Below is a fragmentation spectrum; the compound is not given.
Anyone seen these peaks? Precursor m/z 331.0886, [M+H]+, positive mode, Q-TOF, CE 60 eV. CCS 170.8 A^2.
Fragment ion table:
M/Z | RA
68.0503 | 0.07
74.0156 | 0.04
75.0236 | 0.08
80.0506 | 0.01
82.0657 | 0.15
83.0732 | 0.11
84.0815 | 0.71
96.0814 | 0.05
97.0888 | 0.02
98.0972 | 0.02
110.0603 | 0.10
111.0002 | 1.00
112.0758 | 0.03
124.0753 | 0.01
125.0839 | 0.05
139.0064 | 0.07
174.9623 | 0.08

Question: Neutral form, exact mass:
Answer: 330.0805
Question: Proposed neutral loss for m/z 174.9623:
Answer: C8H16N2O
Question: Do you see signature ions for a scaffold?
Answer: 84.0815 = tetrahydropyridinium (piperidine type)
Question: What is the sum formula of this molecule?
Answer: C14H19ClN2O3S
Question: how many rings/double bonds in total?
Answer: 6
Question: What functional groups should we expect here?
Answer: amide; secondary amine; benzene ring; piperidine; aryl chloride
Question: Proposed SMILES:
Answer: CNC1CCCN(C(=O)CS(=O)(=O)c2ccc(Cl)cc2)C1
